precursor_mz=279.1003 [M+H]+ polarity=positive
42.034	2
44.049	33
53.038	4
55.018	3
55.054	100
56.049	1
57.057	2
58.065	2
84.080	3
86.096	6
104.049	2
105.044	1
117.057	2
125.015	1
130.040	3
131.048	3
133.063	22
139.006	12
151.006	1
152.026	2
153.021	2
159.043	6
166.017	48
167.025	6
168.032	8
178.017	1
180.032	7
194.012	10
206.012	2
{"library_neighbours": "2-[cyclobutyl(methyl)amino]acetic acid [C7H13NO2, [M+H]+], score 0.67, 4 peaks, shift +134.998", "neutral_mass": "278.0934", "formula": "C13H15ClN4O", "fragments": "166.017 C7H5ClN3+; 55.054 C4H7+; 44.049 C2H6N+", "smiles": "CN(CC1CC1)C(=O)Nc1ccc(Cl)c2cn[nH]c12", "instrument": "Orbitrap ID-X", "collision_energy": "NCE 60%"}
